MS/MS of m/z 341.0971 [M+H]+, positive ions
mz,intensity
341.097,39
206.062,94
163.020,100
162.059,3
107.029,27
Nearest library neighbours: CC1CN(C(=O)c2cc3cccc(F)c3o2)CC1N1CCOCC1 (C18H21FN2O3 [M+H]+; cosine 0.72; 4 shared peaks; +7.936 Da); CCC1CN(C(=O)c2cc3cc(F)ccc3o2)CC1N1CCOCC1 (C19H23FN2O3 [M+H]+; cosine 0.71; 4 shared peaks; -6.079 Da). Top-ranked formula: C15H17FN2O4S. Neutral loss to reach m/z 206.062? C4H9NO2S. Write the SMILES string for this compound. O=C(NCCN1CCS(=O)(=O)CC1)c1cc2cc(F)ccc2o1. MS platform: Bruker timsTOF Pro 2. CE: stepped 20/40/60 eV. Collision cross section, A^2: 182.3.
